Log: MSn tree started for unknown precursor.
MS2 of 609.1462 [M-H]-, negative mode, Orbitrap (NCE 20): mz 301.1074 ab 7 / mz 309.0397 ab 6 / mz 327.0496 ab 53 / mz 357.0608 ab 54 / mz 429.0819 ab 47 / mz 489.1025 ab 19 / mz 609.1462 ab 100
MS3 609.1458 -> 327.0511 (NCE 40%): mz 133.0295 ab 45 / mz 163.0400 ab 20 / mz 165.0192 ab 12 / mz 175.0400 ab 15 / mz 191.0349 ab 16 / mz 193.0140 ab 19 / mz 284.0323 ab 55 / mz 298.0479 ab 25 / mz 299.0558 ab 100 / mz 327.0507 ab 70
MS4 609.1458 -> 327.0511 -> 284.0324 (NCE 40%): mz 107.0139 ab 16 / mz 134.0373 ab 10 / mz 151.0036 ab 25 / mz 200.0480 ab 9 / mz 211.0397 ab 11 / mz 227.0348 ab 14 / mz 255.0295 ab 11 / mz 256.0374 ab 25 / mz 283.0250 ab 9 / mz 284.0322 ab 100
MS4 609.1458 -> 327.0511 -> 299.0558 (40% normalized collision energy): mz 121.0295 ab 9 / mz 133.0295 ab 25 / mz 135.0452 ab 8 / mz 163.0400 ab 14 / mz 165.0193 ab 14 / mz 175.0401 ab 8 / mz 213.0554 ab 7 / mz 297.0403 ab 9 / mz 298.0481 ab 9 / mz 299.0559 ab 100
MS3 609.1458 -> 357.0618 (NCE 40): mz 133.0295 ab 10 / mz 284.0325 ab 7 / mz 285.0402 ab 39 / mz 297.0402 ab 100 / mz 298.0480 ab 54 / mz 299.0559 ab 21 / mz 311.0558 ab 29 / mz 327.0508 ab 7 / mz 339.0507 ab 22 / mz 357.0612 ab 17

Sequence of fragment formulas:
C27H29O16- -(C10H18O9)-> C17H11O7- -(C2H3O)-> C15H8O6-
C27H29O16- -(C10H18O9)-> C17H11O7- -(CO)-> C16H11O6-
C27H29O16- -(C9H16O8)-> C18H13O8-
{"formula": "C27H30O16", "class": "Phenylpropanoids and polyketides / Flavonoids", "np_class": "Shikimates and Phenylpropanoids / Flavonoids / Flavones", "smiles": "O=c1cc(-c2ccc(O)c(O)c2)oc2c(C3OC(CO)C(O)C(O)C3OC3OC(CO)C(O)C(O)C3O)c(O)cc(O)c12", "name": "2''-O-beta-L-galactopyranosylorientin"}
